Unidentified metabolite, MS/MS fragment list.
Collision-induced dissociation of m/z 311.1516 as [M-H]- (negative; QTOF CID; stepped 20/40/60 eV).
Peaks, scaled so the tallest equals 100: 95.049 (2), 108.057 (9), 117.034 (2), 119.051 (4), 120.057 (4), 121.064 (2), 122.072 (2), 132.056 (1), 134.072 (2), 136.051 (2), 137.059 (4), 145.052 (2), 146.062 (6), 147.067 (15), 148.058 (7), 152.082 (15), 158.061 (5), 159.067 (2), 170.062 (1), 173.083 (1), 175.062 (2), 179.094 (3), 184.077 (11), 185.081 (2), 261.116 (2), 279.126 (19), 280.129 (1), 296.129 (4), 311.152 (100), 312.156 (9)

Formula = C17H20N4O2
Smiles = COC1CC(c2nc(C)n[nH]2)N(Cc2coc3ccccc23)C1
